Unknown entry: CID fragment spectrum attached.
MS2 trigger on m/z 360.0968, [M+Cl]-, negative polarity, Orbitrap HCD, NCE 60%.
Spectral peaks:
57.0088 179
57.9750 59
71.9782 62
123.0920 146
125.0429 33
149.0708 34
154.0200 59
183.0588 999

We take [M+Cl]-, so the intact neutral weighs 360.0968 - 34.9694 = 325.1274 Da.
Candidates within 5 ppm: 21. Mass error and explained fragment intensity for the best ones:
C12H21F2N3O3S +0.7 ppm, 98%
C15H23N3OS2 -2.6 ppm, 100%
C11H20FN3O7 -3.5 ppm, 90%
C15H20FN3O2S +4.2 ppm, 100%
Candidate C15H23N3OS2 preferred (-2.6 ppm, RDBE 6); candidates such as C15H20FN3O2S achieve the same coverage only with more heteroatom kinds.
With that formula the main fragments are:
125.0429 C7H9S-, loss of C8H14ClN3OS
71.9782 CN2S-, loss of C14H23ClNOS
57.9750 CNS-, loss of C14H23ClN2OS
57.0088 CHN2O-, loss of C14H22ClNS2
Annotated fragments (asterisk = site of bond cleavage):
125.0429 *c1csc(C)c1CC
57.0088 *NNC(*)=O
The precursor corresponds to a C15H23N3OS2 species with structure c1(CC)c(C(=O)NNC(=S)NC2CCCCC2)csc1C.
